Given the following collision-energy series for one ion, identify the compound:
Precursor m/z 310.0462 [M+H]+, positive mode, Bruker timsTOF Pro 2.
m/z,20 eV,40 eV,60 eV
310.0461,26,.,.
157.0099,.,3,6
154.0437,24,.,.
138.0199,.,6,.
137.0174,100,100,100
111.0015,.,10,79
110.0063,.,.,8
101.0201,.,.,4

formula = C13H9F2N3O2S
smiles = O=C(NCc1cn2ccsc2n1)c1c(O)cc(F)cc1F
